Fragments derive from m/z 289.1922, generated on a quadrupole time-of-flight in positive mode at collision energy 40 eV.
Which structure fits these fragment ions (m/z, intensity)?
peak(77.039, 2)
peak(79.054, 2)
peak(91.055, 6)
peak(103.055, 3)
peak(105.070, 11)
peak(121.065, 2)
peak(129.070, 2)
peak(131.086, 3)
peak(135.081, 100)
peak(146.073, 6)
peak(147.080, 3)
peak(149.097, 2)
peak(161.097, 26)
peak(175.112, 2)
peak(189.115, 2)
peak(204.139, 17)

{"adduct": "[M+H]+", "formula": "C17H24N2O2", "smiles": "O=C(NCC=C)C(C)N1CCCc2cc(OC)ccc2C1"}
